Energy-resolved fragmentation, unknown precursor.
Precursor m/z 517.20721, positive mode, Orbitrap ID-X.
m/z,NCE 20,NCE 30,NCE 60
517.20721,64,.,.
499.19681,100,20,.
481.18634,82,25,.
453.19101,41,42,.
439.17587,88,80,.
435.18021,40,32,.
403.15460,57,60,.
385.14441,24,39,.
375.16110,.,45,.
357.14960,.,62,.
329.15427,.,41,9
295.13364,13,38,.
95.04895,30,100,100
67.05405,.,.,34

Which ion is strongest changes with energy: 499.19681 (C27H31O9+) at the low end, 95.04895 (C6H7O+) at the high end.
- What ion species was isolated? [M+H]+
- Peak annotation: 499.19681 C27H31O9+, 481.18634 C27H29O8+, 453.19101 C26H29O7+, 439.17587 C25H27O7+, 435.18021 C26H27O6+, 403.15460 C25H23O5+, 375.16110 C24H23O4+, 295.13364 C19H19O3+
- What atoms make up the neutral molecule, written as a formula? C27H32O10
- What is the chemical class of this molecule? Eicosanoids
- In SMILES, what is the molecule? COC(=O)C(O)C1C2(C)CC3(O)C(C(=O)C2O)C24OC25CC(=O)OC(c2ccoc2)C5(C)CCC4C13C
